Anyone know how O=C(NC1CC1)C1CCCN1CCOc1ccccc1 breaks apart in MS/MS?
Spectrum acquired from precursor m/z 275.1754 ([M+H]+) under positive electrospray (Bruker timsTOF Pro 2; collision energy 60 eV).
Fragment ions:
strong (>30%): 77.0389 [C6H5+] 96.0814 [C6H10N+]
medium (5-30%): 68.0500 [C4H6N+] 82.0653 [C5H8N+] 91.0547 [C7H7+] 93.0702 [C7H9+] 103.0545 [C8H7+] 121.0654 [C8H9O+]
